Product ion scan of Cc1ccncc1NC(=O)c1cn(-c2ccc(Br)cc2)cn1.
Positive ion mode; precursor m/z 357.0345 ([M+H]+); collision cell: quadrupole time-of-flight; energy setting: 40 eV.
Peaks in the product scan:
mass/charge	357.0345	339.0243	266.9773	248.9663	222.9871	193.9605	170.0482	144.0685	142.0534	135.0558	117.0576	110.0605	107.0608
Height	6	8	5	100	98	2	4	21	2	30	10	2	2
label	C16H14BrN4O+	C16H12BrN4+	-	C10H6BrN2O+	C9H8BrN2+	-	C10H6N2O+	C9H8N2+	C9H6N2+	C7H7N2O+	-	-	C6H7N2+
Ion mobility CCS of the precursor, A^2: 181.2
